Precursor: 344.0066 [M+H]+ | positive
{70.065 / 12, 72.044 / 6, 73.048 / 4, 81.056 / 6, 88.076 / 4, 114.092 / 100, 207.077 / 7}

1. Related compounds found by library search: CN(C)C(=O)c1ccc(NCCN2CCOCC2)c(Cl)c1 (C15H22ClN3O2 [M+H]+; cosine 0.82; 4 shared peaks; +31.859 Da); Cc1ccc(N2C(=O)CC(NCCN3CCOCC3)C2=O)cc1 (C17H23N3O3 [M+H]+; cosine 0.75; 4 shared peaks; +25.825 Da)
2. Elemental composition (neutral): C12H14BrN3O2S
3. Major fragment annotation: 114.092 C6H12NO+; 88.076 C4H10NO+; 81.056 C5H7N+; 72.044 C3H6NO+; 70.065 C4H8N+
4. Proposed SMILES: C=CCN(CCO)Cc1nc(-c2cc(Br)cs2)no1
5. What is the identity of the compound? 2-({[3-(4-bromothiophen-2-yl)-1,2,4-oxadiazol-5-yl]methyl}(prop-2-en-1-yl)amino)ethan-1-ol
6. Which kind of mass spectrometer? Bruker timsTOF Pro 2
7. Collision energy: 60 eV
8. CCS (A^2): 173.9
